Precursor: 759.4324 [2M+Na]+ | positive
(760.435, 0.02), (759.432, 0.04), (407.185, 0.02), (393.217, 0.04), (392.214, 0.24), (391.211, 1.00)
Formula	C21H28N4O2
Fragments	391.211 C21H28N4NaO2+
Instrument	Bruker timsTOF Pro 2
Collision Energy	20 eV
Ccs	273.3
